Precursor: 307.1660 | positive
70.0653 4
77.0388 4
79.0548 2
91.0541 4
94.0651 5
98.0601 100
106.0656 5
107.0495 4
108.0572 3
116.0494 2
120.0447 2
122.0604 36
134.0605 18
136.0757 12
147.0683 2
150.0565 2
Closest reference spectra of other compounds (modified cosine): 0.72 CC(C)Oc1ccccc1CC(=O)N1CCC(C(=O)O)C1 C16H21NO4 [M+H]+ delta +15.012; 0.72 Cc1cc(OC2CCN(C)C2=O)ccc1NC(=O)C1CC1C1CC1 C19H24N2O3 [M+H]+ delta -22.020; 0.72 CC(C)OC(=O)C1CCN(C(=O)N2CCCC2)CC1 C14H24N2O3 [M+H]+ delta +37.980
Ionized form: [M+H]+
Exact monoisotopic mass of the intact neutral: 306.1580
What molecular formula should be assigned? C16H22N2O4
Which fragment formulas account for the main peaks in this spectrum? 136.0757 C8H10NO+, 134.0605 C8H8NO+, 122.0604 C7H8NO+, 106.0656 C7H8N+, 98.0601 C5H8NO+
Do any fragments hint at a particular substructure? 77.0388 = phenyl; 70.0653 = pyrrolinium (proline/pyrrolidine immonium)
Can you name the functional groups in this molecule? amide; lactam; benzene ring
Proposed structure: O(c1ccc(NC(=O)COCC)c(C)c1)C1CCN(C)C1=O
Which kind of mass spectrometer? Bruker timsTOF Pro 2
Which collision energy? 60 eV
CCS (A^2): 175.5
